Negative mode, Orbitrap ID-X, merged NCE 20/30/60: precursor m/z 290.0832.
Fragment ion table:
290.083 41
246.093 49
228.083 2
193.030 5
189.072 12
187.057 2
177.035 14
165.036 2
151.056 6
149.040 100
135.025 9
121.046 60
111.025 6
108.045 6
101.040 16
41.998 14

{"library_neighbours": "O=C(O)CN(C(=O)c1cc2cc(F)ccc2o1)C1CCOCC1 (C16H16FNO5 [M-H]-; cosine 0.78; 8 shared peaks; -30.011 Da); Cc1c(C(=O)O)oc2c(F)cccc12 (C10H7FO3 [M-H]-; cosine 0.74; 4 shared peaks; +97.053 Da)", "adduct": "[M-H]-", "candidate_formulas": "C13H16F3NOS (0.0 ppm), C15H14FNO4 (-0.7 ppm), C7H18FN3O6S (+1.5 ppm), C10H17F4NO2S (-3.9 ppm), C8H11F2N7O3 (+4.6 ppm); 19 CHNOPSFCl formulas within 5 ppm", "formula": "C15H14FNO4", "fragments": "246.093 C14H13FNO2-, 177.035 C10H6FO2-, 149.040 C9H6FO-, 135.025 C8H4FO-, 121.046 C8H6F-, 108.045 C6H6NO-, 101.040 C8H5-, 41.998 CNO-", "smiles": "Cc1c(C(=O)N2CCCC2C(=O)O)oc2c(F)cccc12"}
